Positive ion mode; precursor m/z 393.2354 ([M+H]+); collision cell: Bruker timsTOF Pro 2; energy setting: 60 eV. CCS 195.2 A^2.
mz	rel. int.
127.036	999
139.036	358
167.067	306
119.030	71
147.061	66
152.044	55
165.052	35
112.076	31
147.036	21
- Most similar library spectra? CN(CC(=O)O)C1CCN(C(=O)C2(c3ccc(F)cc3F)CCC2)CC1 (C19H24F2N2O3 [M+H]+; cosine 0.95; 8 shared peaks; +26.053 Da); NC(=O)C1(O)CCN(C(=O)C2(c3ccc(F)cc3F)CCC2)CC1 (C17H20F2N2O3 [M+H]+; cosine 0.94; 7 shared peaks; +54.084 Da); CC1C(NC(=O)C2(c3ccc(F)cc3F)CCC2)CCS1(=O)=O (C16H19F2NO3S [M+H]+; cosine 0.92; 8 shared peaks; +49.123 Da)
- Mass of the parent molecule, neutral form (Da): 392.2275
- Formulas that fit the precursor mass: C22H30F2N2O2 (+1.5 ppm), C11H30F2N8O5 (-6.6 ppm), C20H29F5N2 (+7.7 ppm); 49 CHNOPSFCl formulas within 10 ppm
- Which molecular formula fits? C22H30F2N2O2
- Key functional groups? amide, benzene ring, piperidine, aryl fluoride
- Annotated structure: CC(C)C(C)NC(=O)C1CCN(C(=O)C2(c3ccc(F)cc3F)CCC2)CC1
